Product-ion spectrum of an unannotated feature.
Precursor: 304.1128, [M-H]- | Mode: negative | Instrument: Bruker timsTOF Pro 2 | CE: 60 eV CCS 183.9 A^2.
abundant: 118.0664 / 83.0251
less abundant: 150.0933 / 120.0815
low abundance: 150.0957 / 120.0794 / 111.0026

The [M-H]- assignment implies a neutral mass of 304.1128 + 1.0073 = 305.1201 Da.
Taking C15H19N3O2S from the 39 candidates at 10 ppm (+0.9 ppm error, RDBE 8).
Product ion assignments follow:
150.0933 C9H12NO-, loss of C6H6N2OS
120.0815 C8H10N-, loss of C7H8N2O2S
118.0664 C8H8N-, loss of C7H10N2O2S
The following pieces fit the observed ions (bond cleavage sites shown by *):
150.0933 *Nc1cccc(C(C)OC)c1
120.0815 *Nc1cccc(C(*)C)c1
118.0664 *Nc1cccc(C(*)C)c1
Our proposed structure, COC(C)c1cccc(NCc2csc(NC(C)=O)n2)c1, matches the formula C15H19N3O2S.
